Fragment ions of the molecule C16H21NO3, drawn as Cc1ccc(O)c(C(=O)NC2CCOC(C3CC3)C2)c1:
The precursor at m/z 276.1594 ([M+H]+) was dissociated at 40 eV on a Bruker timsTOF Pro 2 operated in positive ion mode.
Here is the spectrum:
n,mass/charge,Abundance,assignment
1,74.060,3,C3H8NO+
2,77.039,23,C6H5+
3,79.054,57,C6H7+
4,81.070,11,C6H9+
5,83.050,3,C5H7O+
6,91.055,36,C7H7+
7,95.085,2,C7H11+
8,105.070,9,C8H9+
9,107.050,12,C7H7O+
10,107.086,8,C8H11+
11,135.045,100,C8H7O2+
12,152.071,4,C8H10NO2+
CCS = 164.1
